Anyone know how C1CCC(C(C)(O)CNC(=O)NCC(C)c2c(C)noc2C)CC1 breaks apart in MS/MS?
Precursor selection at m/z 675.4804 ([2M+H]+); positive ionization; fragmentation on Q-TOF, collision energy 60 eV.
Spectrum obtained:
81.0688 35 C6H9+
123.1172 85 C9H15+
138.0918 119 C8H12NO+
140.1439 390 C9H18N+
155.1190 110 C8H15N2O+
181.0981 999 C9H13N2O2+
198.1252 20 C9H16N3O2+
210.1245 174 C10H16N3O2+
320.2328 174 C18H30N3O2+
Collision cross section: 262.0
